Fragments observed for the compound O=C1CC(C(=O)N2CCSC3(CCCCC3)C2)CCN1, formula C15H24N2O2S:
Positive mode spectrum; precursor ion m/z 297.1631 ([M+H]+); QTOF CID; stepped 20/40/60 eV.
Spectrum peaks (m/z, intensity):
MAJOR, over 30% | 126.0554, 203.0854, 297.1638
MODERATE, 5 to 30% | 95.0858, 98.0604, 121.0645, 172.1158, 186.0589
MINOR, up to 5% | 67.0544, 112.1122, 138.0667, 143.0818
CCS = 173.9
